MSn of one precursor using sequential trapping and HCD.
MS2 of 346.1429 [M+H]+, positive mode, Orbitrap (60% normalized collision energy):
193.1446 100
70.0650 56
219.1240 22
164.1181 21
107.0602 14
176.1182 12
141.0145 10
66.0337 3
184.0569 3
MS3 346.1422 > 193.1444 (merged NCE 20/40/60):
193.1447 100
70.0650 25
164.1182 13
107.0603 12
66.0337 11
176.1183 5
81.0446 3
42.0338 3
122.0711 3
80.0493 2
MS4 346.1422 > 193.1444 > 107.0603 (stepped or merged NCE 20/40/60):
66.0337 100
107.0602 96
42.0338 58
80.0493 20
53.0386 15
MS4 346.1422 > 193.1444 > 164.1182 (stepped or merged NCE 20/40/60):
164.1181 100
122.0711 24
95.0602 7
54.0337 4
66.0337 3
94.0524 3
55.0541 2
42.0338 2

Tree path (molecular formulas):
C17H21ClN5O+ -(C7H4ClNO)-> C10H17N4+ -(C4H10N2)-> C6H7N2+
C17H21ClN5O+ -(C7H4ClNO)-> C10H17N4+ -(CH3N)-> C9H14N3+
{"formula": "C17H20ClN5O", "smiles": "Cc1cc(N2CCCC2)nc(CNC(=O)Nc2ccccc2Cl)n1"}
